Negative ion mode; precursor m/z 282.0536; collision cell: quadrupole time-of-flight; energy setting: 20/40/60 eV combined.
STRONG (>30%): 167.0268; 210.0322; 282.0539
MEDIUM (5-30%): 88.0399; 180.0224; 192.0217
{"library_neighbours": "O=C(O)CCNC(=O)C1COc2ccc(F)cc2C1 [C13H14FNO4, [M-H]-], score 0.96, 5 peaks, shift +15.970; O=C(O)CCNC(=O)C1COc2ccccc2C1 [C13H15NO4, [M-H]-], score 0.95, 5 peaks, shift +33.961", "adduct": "[M-H]-", "formula": "C13H14ClNO4", "fragments": "210.0322 C10H9ClNO2-, 167.0268 C9H8ClO-, 88.0399 C3H6NO2-", "smiles": "O=C(O)CCNC(=O)C1COc2ccc(Cl)cc2C1"}
